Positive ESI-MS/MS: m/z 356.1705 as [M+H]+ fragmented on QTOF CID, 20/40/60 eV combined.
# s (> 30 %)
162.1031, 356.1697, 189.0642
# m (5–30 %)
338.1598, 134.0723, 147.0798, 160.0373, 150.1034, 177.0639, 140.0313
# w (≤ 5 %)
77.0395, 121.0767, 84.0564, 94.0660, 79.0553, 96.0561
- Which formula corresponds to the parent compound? C16H20F3N5O
- Predicted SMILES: Cc1cc(C(F)(F)F)cc(NCC2CC(c3nnc(C)[nH]3)CC2O)n1
